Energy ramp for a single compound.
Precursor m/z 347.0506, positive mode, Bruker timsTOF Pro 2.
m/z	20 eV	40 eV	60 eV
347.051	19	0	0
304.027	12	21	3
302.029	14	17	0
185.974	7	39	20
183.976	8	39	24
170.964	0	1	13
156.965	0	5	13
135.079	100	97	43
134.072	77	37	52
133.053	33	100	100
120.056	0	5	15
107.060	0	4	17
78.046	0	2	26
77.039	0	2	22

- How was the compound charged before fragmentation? [M+H]+
- Assign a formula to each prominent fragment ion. 302.029 C14H13BrN3+; 183.976 C7H7BrN+; 156.965 C6H6Br+; 134.072 C7H8N3+; 133.053 C6H5N4+; 120.056 C6H6N3+; 107.060 C6H7N2+; 78.046 C6H6+
- Which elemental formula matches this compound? C15H15BrN4O
- Top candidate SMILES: NC(=O)C(c1ccc(Br)cc1)N1CCc2cncnc2C1
